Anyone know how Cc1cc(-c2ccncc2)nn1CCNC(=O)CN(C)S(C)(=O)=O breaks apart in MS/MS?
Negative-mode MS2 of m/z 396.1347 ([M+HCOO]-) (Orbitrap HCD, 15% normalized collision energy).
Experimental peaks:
{44.9976, 4%} {78.9851, 40%} {158.0713, 7%} {350.1267, 100%}
